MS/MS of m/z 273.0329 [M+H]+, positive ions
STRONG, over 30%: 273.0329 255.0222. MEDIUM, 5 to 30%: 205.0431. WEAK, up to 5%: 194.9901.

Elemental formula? C13H8N2O3S. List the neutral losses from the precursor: H2O (water) to 255.0222. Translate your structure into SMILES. c1cccc(-c2csc3ncc(C(=O)O)c(=O)n23)c1. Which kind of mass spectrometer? Orbitrap ID-X. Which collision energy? 20% (normalized).
